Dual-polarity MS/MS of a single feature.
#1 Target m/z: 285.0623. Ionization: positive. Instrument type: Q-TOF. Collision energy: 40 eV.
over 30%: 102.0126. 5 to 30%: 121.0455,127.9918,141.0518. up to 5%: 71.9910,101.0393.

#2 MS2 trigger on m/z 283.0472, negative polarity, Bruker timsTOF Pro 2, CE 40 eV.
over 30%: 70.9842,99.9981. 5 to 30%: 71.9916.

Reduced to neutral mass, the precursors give 284.0550 from 285.0623 as [M+H]+; 284.0545 from 283.0472 as [M-H]-.
- What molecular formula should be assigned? C11H10F2N4OS
- Propose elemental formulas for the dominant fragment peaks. from the [M+H]+ precursor, 141.0518 C8H7F2+, 127.9918 C3H2N3OS+, 102.0126 C2H4N3S+
- Give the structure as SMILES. O=C(NCCc1cc(F)cc(F)c1)Nc1cnns1
